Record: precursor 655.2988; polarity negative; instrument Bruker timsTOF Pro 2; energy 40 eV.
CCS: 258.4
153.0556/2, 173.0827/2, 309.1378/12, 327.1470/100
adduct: [2M-H]-
neutral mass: 328.1535
formula: C17H20N4O3
fragments: 327.1470 C17H19N4O3-
smiles: Cc1nc(-c2cccc(NC(=O)C3CCC(C(=O)O)CC3)c2)n[nH]1
name: (1r,4r)-4-{[3-(5-methyl-1H-1,2,4-triazol-3-yl)phenyl]carbamoyl}cyclohexane-1-carboxylic acid
